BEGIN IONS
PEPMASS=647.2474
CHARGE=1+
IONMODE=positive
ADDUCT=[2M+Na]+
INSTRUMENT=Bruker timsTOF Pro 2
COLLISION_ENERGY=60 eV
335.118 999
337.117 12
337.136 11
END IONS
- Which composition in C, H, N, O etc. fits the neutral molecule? C15H18F2N2O3
